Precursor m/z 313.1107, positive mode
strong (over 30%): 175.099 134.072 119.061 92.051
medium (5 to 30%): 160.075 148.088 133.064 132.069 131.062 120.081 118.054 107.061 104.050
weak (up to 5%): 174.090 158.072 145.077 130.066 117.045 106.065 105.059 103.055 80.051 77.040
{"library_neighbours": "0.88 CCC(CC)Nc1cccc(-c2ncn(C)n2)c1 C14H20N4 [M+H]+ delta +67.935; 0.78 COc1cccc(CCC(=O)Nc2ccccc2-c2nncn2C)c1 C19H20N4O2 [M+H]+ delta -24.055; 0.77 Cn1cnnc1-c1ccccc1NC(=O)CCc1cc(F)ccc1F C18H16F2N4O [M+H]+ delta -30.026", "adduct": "[M+H]+", "neutral_mass": "312.1023", "candidate_formulas": "C14H18FN2O3P (-1.5 ppm), C16H13FN4O2 (+3.7 ppm), C12H18F2O7 (+4.4 ppm), C11H22ClN2O4P (+9.1 ppm); 51 CHNOPSFCl formulas within 10 ppm", "formula": "C16H13FN4O2", "smiles": "Cn1cnc(-c2ccc(NC(=O)c3ccc(F)cc3O)cc2)n1", "instrument": "Bruker timsTOF Pro 2", "collision_energy": "60 eV"}
